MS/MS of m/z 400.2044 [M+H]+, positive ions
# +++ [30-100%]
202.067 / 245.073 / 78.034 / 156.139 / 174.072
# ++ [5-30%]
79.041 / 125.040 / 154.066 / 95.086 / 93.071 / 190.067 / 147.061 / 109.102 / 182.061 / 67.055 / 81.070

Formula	C22H26FN3O3
Fragments	245.073 C13H10FN2O2+, 202.067 C12H9FNO+, 78.034 C5H4N+
Smiles	O=C(NCc1ccc(Oc2cccnc2)c(F)c1)N1CCC(C2CCOCC2)C1
Instrument	Bruker timsTOF Pro 2
Collision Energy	60 eV
Ccs	186.6
